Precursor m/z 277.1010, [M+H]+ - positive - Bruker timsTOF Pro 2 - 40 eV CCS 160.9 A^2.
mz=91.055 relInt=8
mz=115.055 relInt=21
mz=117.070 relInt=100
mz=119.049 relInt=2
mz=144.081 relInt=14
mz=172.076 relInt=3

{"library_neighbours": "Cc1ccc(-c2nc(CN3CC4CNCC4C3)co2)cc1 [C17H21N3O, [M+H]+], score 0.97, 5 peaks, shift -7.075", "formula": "C14H16N2O2S", "fragments": "144.081 C10H10N+; 91.055 C7H7+", "smiles": "CNC(=O)CSCc1coc(-c2ccc(C)cc2)n1"}
